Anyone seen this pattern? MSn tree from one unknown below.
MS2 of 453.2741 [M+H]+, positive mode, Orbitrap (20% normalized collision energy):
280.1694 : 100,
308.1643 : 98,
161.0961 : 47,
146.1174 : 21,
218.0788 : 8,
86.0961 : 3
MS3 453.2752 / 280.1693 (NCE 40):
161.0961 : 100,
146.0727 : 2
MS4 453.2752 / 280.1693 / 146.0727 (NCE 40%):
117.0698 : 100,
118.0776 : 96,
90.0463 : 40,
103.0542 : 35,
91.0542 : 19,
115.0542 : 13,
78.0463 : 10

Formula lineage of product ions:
C27H37N2O4+, minus C8H15NO3 gives C19H22NO+, minus C9H12N gives C10H10O+
Which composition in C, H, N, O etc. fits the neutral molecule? C27H36N2O4. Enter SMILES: COC(=O)C(CC(C)C)NC(=O)C(Cc1ccccc1)NC(=O)c1ccc(C(C)(C)C)cc1.
